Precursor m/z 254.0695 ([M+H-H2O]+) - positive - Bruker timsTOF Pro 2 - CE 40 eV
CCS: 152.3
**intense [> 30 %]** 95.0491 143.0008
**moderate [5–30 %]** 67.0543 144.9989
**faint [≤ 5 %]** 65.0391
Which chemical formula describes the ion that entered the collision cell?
C11H13ClN3O2+
Provide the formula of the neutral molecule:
C11H14ClN3O3
Inferred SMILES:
Cn1cc(Cl)c(C(=O)NC2CCCC2C(=O)O)n1
